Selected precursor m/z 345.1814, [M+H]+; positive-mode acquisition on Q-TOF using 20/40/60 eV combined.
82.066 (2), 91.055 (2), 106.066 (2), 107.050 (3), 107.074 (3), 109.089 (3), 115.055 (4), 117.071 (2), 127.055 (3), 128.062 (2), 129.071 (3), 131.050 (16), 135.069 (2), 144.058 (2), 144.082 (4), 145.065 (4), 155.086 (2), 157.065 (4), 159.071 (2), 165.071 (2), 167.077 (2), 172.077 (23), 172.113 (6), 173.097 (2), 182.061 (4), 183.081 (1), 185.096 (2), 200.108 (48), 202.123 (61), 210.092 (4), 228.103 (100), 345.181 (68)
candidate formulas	C19H24N2O4 (+1.5 ppm), C16H31ClF2OS (-3.2 ppm), C10H29N6O3PS (-5.3 ppm), C12H29FN4O2S2 (+7.3 ppm); 52 CHNOPSFCl formulas within 10 ppm
formula	C19H24N2O4
groups	methoxy, urea, benzene ring, piperidine
smiles	COC1COCC1NC(=O)N1CCCC2(C=Cc3ccccc3O2)C1
name	rac-N-[(3R,4R)-4-methoxyoxolan-3-yl]spiro[chromene-2,3'-piperidine]-1'-carboxamide
